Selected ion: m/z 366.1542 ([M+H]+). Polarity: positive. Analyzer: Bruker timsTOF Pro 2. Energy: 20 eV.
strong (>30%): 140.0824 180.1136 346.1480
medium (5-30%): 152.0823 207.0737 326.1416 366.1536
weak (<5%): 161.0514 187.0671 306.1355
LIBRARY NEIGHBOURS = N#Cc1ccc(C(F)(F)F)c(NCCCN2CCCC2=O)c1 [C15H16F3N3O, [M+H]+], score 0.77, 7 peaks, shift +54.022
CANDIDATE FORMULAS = C18H23NO7 (-1.4 ppm), C17H18F3N5O (+1.6 ppm), C16H29Cl2N3S (+2.7 ppm), C14H24F5NO2S (+5.8 ppm); 70 CHNOPSFCl formulas within 10 ppm
FORMULA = C17H18F3N5O
FRAGMENTS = 346.1480 C17H18F2N5O+; 180.1136 C9H14N3O+; 140.0824 C6H10N3O+
RDBE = 10
SMILES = N#Cc1ccc(C(F)(F)F)c(NCCCn2nc3n(c2=O)CCCC3)c1
